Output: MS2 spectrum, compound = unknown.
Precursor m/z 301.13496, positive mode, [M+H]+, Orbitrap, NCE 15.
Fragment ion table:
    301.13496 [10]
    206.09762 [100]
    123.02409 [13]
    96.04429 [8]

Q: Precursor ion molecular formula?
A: C17H18FN2O2+
Q: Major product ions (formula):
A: 206.09762 C12H13FNO+; 123.02409 C7H4FO+; 96.04429 C5H6NO+
Q: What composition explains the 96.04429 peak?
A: C5H6NO+
Q: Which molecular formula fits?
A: C17H17FN2O2
Q: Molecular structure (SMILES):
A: O=C(c1ccccc1F)N1CCC(Oc2ccccn2)CC1
